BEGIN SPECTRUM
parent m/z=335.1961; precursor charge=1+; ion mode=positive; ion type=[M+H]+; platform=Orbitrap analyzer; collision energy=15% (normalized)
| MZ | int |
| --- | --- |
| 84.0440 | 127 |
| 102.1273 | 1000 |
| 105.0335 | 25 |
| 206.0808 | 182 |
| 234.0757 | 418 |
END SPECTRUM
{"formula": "C18H26N2O4", "smiles": "CCCN(CCC)C(=O)C(CCC(=O)O)NC(=O)c1ccccc1", "name": "proglumide"}
